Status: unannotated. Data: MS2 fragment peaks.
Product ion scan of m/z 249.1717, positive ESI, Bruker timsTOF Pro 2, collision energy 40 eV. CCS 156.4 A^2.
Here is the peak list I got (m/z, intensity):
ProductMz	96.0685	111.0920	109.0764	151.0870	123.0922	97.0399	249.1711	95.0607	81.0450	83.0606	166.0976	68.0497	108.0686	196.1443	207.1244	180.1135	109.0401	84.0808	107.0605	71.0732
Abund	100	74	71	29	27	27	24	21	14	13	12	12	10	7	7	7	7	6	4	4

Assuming [M+H]+, subtracting the adduct gives 249.1717 - 1.0073 = 248.1644 Da for the neutral.
Mass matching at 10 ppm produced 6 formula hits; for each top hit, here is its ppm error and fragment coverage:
C10H21FN4O2 -1.7 ppm, 46%
C13H20N4O +2.9 ppm, 100%
C11H25N2O2P -3.8 ppm, 46%
Selected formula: C13H20N4O (error +2.9 ppm, RDBE 6).
Interpreting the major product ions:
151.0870 C8H11N2O+, loss of C5H10N2
123.0922 C7H11N2+, loss of C6H10N2O
111.0920 C6H11N2+, loss of C7H10N2O
109.0764 C6H9N2+, loss of C7H12N2O
96.0685 C5H8N2+, loss of C8H13N2O
Note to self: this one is CCN(CCC#N)C(=O)Cn1ccnc1C(C)C, C13H20N4O.
